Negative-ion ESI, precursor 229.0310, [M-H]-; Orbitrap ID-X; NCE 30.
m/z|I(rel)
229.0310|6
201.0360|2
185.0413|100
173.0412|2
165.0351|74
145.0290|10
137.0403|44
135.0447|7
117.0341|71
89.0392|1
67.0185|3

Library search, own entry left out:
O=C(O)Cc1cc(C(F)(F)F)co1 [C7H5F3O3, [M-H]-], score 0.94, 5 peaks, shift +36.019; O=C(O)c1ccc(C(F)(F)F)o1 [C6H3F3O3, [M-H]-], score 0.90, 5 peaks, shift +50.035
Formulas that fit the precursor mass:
C5H9ClF2N4O2 (+0.3 ppm), C7H15ClO4S (+1.4 ppm), C6H13ClFN2O2P (-1.9 ppm), C11H9F3S (+2.5 ppm), C10H8F2O4 (-3.4 ppm); 14 CHNOPSFCl formulas within 5 ppm
Give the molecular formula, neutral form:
C10H8F2O4
Top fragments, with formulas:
185.0413 C9H7F2O2-; 165.0351 C9H6FO2-; 145.0290 C9H5O2-; 137.0403 C8H6FO-; 117.0341 C8H5O-
Any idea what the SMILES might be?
O=C(O)C1Cc2ccc(OC(F)F)cc2O1
